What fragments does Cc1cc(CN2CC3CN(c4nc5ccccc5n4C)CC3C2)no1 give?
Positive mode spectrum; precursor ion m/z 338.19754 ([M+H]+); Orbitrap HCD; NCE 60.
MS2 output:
peak	mz	int	Annotation
1	58.06483	28	C3H8N+
2	93.05699	3	C6H7N+
3	94.06481	5	C6H8N+
4	96.08039	5	C6H10N+
5	98.05971	4	C5H8NO+
6	108.08046	100	C7H10N+
7	130.06480	3
8	132.06805	3	C8H8N2+
9	133.07577	3	C8H9N2+
10	142.06505	4
11	160.08682	50	C9H10N3+
12	212.11864	3	C13H14N3+
